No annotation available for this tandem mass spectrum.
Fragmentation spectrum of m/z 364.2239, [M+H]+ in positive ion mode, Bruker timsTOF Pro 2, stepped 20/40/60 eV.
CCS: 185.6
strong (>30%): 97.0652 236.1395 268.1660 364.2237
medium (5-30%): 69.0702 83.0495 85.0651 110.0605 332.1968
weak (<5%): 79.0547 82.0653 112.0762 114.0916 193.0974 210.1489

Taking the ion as [M+H]+, the neutral mass is 364.2239 - 1.0073 = 363.2166 Da.
30 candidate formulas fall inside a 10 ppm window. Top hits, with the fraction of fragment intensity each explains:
C12H29N9O2S +0.4 ppm, 87%
C19H29N3O4 +2.2 ppm, 100%
C14H30ClN7O2 +4.6 ppm, 99%
C13H30N7O3P +5.1 ppm, 87%
C15H25N9O2 +9.6 ppm, 100%
Coverage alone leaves C19H29N3O4 and C15H25N9O2 tied. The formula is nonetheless C19H29N3O4 (+2.2 ppm, RDBE 7).
Peak-by-peak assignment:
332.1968 C18H26N3O3+, loss of methanol (CH4O)
268.1660 C13H22N3O3+, loss of C6H8O
236.1395 C12H18N3O2+, loss of C7H12O2
110.0605 C6H8NO+, loss of C13H22N2O3
97.0652 C6H9O+, loss of C13H21N3O3
85.0651 C5H9O+, loss of C14H21N3O3
83.0495 C5H7O+, loss of C14H23N3O3
Observed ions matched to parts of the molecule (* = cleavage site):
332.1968 *C1(c2nc(C3CCOCC3)no2)CCN(C(=O)C2CC2(C)C)CC1
268.1660 *N1CCC(OC)(c2nc(C3CCOCC3)no2)CC1
236.1395 *N1CCC(*)(c2nc(C3CCOCC3)no2)CC1
110.0605 *N(*)C(=O)C1CC1(C)C
The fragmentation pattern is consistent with C1CN(C(=O)C2CC2(C)C)CCC1(OC)c1nc(C2CCOCC2)no1, formula C19H29N3O4.
Record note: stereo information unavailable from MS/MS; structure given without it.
